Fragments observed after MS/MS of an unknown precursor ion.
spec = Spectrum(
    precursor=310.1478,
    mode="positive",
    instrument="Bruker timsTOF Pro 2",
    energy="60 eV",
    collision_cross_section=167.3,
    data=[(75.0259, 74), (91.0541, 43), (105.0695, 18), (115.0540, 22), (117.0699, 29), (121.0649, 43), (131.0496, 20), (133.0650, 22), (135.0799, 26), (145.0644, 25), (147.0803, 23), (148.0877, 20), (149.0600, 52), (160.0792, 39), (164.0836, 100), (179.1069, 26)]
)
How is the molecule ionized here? [M+H]+. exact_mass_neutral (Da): 309.1399. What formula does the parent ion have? C16H24NO3S+. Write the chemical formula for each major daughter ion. 164.0836 C10H12O2+; 149.0600 C9H9O2+; 121.0649 C8H9O+; 91.0541 C7H7+; 75.0259 C3H7S+. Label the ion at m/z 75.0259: C3H7S+. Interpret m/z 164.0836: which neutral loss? C6H12NOS. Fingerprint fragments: 121.0649 = methoxybenzyl; 91.0541 = benzyl/tropylium. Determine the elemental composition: C16H23NO3S. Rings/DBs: 6. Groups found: amide; methoxy; thioether; benzene ring. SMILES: COc1cc2c(cc1OC)CCN(C(=O)C(C)SC)CC2.
